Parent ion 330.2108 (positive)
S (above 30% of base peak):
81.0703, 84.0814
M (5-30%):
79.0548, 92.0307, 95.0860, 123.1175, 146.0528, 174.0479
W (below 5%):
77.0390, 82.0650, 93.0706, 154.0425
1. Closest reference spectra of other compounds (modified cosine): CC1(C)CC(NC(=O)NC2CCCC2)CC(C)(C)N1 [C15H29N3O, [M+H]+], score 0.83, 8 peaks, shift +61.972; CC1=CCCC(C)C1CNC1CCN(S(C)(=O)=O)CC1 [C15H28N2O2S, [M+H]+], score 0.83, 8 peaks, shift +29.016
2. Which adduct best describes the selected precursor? [M+H]+
3. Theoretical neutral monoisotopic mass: 329.2027
4. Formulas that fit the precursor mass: C15H25F2N5O (+2.5 ppm), C17H31NO3S (+3.2 ppm), C12H29F2N5OS (-7.8 ppm), C10H28FN7O2S (+7.9 ppm), C14H27N5O4 (-8.4 ppm); 14 CHNOPSFCl formulas within 10 ppm
5. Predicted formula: C15H25F2N5O
6. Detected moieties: secondary amine, urea, piperidine, pyrazole
7. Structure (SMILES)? FC(F)Cn1cc(NC(=O)NC2CC(C)(C)NC(C)(C)C2)cn1
8. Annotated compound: 3-[1-(2,2-difluoroethyl)-1H-pyrazol-4-yl]-1-(2,2,6,6-tetramethylpiperidin-4-yl)urea
9. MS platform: Bruker timsTOF Pro 2
10. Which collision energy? 60 eV
11. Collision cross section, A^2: 178.8
